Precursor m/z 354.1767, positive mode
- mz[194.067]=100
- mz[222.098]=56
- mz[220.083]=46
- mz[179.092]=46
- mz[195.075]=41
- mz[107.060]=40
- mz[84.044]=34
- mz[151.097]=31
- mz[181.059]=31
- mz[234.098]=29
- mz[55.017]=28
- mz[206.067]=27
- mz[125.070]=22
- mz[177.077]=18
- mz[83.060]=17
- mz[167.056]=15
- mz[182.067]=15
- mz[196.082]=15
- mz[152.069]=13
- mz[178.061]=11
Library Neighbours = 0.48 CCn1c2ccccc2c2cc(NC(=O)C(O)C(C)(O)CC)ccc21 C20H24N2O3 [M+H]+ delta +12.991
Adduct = [M+H]+
Formula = C15H23N5O5
Precursor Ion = C15H24N5O5+
Fragments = 222.098 C9H12N5O2+; 220.083 C9H10N5O2+; 194.067 C7H8N5O2+
Smiles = C=CCOCC(O)Cn1c(NCC(C)O)nc2c1c(=O)[nH]c(=O)n2C
Instrument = Orbitrap ID-X
Collision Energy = NCE 60
